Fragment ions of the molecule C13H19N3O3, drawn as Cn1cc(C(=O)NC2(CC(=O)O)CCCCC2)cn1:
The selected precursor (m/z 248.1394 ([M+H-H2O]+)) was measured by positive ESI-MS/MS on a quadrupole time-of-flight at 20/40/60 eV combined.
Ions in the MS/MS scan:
67.054 / 0.13 C5H7+ | 79.052 / 0.06 | 79.053 / 0.05 C6H7+ | 91.053 / 0.04 | 93.067 / 0.03 | 93.071 / 0.11 C7H9+ | 95.086 / 0.06 C7H11+ | 96.091 / 0.13 | 109.041 / 1.00 C5H5N2O+ | 123.080 / 0.31 C8H11O+ | 124.077 / 0.06 C7H10NO+ | 124.085 / 0.19 | 126.066 / 0.03 C5H8N3O+ | 136.077 / 0.06 C8H10NO+ | 194.120 / 0.02 | 206.131 / 0.32 C11H16N3O+
CCS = 155.9
